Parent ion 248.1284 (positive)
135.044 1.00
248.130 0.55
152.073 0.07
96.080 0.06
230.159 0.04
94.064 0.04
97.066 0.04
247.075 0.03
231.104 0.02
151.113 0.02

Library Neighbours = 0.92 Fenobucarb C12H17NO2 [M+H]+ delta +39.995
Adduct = [M+H]+
Candidate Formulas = C14H17NO3 (+1.1 ppm), C7H17N7OS (-1.6 ppm), C9H18ClN5O (+4.6 ppm), C8H18N5O2P (+5.3 ppm), C9H17F4NO2 (+6.4 ppm); 9 CHNOPSFCl formulas within 10 ppm
Formula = C14H17NO3
Groups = carboxylic acid, amide, benzene ring
Name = 1-[3-(2-methylphenyl)propanamido]cyclopropane-1-carboxylic acid
Smiles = C(CC(=O)NC1(C(=O)O)CC1)c1ccccc1C
Instrument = Bruker timsTOF Pro 2
Collision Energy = 20 eV
Ccs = 155.3
